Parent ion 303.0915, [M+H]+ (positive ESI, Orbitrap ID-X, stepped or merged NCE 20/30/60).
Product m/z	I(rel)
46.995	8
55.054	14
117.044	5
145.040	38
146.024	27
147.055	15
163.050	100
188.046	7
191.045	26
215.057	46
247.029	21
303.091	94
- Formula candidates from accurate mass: C14H14N4O2S (+1.6 ppm), C10H19FO7S (+2.2 ppm), C19H11FN2O (-4.4 ppm); 25 CHNOPSFCl formulas within 5 ppm
- Elemental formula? C14H14N4O2S
- Precursor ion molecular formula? C14H15N4O2S+
- Fragmentation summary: 247.029 C10H7N4O2S+; 215.057 C10H7N4O2+; 55.054 C4H7+; 46.995 CH3S+
- Does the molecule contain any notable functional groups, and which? thioether, benzene ring, pyrimidine
- SMILES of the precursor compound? CCCCSc1nc(=O)c2nc3ccccc3c(=O)n2[nH]1
